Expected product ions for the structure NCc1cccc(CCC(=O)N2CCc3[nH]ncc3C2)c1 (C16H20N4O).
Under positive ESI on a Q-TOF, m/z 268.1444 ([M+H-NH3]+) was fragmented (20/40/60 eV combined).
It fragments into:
91.0545/0.082,95.0607/0.150,105.0702/0.083,107.0604/0.044,115.0543/0.089,117.0699/0.086,119.0857/0.043,122.0717/1.000,145.0657/0.166,197.1089/0.034,209.1070/0.069,225.1029/0.065,239.1178/0.099,268.1449/0.876.
